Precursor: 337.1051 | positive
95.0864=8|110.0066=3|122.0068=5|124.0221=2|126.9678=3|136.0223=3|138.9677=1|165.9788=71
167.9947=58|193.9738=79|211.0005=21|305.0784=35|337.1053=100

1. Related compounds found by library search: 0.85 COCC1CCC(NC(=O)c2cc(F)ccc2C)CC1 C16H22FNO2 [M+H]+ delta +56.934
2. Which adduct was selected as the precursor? [M+H]+
3. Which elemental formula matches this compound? C16H20N2O2S2
4. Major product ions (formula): 193.9738 C8H4NOS2+, 167.9947 C7H6NS2+, 165.9788 C7H4NS2+
5. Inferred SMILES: COCCC1(CNC(=O)c2cnc(-c3ccsc3)s2)CCC1
6. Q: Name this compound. N-{[1-(2-methoxyethyl)cyclobutyl]methyl}-2-(thiophen-3-yl)-1,3-thiazole-5-carboxamide
7. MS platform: Bruker timsTOF Pro 2
8. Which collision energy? stepped 20/40/60 eV
9. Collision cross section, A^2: 182.2
